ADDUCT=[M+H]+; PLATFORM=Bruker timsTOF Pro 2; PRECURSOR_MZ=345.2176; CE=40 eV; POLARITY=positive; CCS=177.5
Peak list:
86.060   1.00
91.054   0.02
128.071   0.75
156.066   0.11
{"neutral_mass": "344.2100", "formula": "C20H28N2O3", "fragments": "156.066 C7H10NO3+, 128.071 C6H10NO2+, 86.060 C4H8NO+", "smiles": "CC(=O)N1CCOCC1C(=O)NCC1(Cc2ccccc2)CCCC1"}
